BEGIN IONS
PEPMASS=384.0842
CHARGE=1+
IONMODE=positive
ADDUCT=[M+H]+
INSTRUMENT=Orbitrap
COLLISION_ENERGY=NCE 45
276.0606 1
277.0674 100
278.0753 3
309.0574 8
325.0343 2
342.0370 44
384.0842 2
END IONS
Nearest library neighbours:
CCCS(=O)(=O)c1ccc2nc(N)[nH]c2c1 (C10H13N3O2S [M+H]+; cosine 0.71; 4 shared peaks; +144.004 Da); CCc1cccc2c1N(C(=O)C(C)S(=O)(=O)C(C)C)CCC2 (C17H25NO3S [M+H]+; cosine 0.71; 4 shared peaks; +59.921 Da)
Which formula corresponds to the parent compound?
C19H17N3O2S2
Assign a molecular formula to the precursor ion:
C19H18N3O2S2+
Can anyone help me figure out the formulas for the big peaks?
342.0370 C16H12N3O2S2+
Proposed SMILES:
CC(C)S(=O)(=O)c1ccc2nccc(Nc3ccc4scnc4c3)c2c1
